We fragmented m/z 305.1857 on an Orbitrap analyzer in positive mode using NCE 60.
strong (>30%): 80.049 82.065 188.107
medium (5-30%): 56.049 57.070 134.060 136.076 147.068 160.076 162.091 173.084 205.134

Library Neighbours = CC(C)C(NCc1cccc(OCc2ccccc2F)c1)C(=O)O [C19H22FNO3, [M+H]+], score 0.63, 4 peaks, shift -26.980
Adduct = [M+H]+
Neutral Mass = 304.1787
Candidate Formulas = C15H26F2N2S (-0.2 ppm), C17H24N2O3 (-0.9 ppm), C11H25N6O2P (+2.5 ppm), C17H27ClF2 (+4.9 ppm); 9 CHNOPSFCl formulas within 5 ppm
Formula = C17H24N2O3
Diagnostic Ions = 57.070 = butyl cation
Rdbe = 7
Smiles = COc1cccc(N2CC3CC2CN3C(=O)OC(C)(C)C)c1
